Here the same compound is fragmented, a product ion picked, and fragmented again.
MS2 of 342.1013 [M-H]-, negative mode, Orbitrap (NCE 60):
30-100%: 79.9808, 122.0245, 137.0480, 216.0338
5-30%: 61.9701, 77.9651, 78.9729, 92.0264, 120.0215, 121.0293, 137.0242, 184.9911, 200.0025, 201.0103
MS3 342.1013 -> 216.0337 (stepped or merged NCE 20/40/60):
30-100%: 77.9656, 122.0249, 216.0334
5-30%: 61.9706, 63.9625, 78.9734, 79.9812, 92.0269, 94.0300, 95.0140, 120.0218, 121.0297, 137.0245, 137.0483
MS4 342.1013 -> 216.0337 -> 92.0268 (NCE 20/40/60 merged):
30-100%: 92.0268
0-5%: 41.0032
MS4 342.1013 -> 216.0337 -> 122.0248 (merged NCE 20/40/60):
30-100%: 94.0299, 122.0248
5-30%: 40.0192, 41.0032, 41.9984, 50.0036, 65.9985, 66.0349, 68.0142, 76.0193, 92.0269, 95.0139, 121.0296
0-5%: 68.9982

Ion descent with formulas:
C15H20NO6S- -(C7H10O2)-> C8H10NO4S- -(C2H6NO3S)-> C6H4O-
Question: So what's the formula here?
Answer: C15H21NO6S
Question: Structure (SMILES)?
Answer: COc1ccc(OC)c(S(=O)(=O)NC2(CC(=O)O)CCCC2)c1
